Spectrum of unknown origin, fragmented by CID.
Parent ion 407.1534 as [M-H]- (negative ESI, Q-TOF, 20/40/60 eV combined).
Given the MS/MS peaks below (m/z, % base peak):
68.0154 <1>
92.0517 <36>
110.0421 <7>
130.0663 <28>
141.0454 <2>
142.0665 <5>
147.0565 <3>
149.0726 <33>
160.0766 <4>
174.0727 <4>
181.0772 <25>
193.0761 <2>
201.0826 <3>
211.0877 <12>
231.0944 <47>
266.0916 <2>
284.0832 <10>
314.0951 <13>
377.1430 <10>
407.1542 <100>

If [M-H]- is correct, the neutral compound is 407.1534 + 1.0073 = 408.1607 Da.
Against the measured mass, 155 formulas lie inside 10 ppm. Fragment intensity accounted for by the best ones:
C15H21FN10OS +0.5 ppm, 100%
C20H26FN2O4P -1.8 ppm, 99%
C22H21FN4O3 +2.2 ppm, 100%
C21H26ClFN2O3 -2.3 ppm, 99%
Equal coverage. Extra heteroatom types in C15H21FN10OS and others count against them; C22H21FN4O3 stands (+2.2 ppm, RDBE 14).
Fragment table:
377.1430 C21H18FN4O2-, loss of formaldehyde (CH2O)
314.0951 C16H13FN3O3-, loss of C6H7N
231.0944 C13H12FN2O-, loss of C9H8N2O2
211.0877 C13H11N2O-, loss of C9H9FN2O2
181.0772 C12H9N2-, loss of C10H11FN2O3
The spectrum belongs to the C22H21FN4O3 compound O=C(CNC(=O)C1CCOC1c1cnn(-c2ccccc2F)c1)Nc1ccccc1.
